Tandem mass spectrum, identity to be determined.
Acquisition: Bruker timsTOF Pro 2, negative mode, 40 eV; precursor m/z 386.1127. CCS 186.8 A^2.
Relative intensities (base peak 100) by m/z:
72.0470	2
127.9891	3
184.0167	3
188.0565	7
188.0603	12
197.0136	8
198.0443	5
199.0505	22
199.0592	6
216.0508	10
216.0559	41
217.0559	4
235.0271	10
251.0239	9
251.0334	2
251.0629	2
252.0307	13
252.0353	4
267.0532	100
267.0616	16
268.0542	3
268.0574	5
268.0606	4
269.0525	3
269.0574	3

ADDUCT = [M+HCOO]-
FORMULA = C15H20ClN3O4
GROUPS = amide, alcohol, methoxy, pyridine, piperidine, aryl chloride
SMILES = COc1ncc(C(=O)N2CCCC(O)(CC(=O)NC)C2)cc1Cl
